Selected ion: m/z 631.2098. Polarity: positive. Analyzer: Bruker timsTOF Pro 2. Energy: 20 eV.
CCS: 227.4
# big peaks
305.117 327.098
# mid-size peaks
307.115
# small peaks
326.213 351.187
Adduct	[2M+Na]+
Neutral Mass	304.1093
Formula	C12H20N2O5S
Rdbe	4
